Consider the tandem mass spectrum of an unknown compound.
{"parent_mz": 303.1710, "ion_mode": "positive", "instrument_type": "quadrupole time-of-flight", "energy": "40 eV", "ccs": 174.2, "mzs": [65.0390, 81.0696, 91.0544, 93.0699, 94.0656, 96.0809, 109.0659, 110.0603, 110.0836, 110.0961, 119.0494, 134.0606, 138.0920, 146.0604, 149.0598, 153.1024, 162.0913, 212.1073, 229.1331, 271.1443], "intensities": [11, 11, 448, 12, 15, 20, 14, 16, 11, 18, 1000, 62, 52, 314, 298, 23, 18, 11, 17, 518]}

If [M+H]+ is correct, the neutral compound is 303.1710 - 1.0073 = 302.1637 Da.
Candidate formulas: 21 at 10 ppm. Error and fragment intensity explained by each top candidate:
C10H22N8OS 0.0 ppm, 88%
C17H22N2O3 +2.3 ppm, 100%
C11H23N6O2P +5.7 ppm, 89%
C10H19FN8O2 +7.4 ppm, 89%
Fragment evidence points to C17H22N2O3; deviation +2.3 ppm, 8 rings plus double bonds.
Assign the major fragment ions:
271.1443 C16H19N2O2+, loss of methanol (CH4O)
149.0598 C9H9O2+, loss of C8H14N2O
146.0604 C9H8NO+, loss of C8H15NO2
138.0920 C8H12NO+, loss of C9H11NO2
134.0606 C8H8NO+, loss of C9H15NO2
119.0494 C8H7O+, loss of C9H16N2O2
91.0544 C7H7+, loss of C10H16N2O3; benzyl/tropylium
Cleavage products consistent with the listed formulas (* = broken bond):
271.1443 *Cc1ccccc1C(=O)N1CCC2(CC1)CNC(=O)C2
149.0598 *C(=O)c1ccccc1COC
138.0920 *CCC1(CC*)CNC(=O)C1
119.0494 *c1ccccc1COC
Identity: 8-[2-(methoxymethyl)benzoyl]-2,8-diazaspiro[4.5]decan-3-one, C17H22N2O3, structure COCc1ccccc1C(=O)N1CCC2(CC1)CNC(=O)C2.
